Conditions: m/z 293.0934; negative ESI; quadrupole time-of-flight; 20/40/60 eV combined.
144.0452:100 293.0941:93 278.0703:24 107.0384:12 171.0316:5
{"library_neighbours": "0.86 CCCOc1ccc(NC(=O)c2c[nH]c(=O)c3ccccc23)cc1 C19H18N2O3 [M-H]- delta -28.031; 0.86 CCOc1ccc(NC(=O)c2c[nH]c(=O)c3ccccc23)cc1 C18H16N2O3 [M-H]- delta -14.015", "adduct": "[M-H]-", "neutral_mass": "294.1004", "candidate_formulas": "C8H16FN6O3P (+0.4 ppm), C17H14N2O3 (+0.8 ppm), C10H20ClN4O2P (-1.9 ppm), C16H19ClO3 (-5.4 ppm); 40 CHNOPSFCl formulas within 10 ppm", "formula": "C17H14N2O3", "rdbe": "12", "smiles": "N(C(=O)c1c[nH]c(=O)c2ccccc12)c1ccc(OC)cc1"}
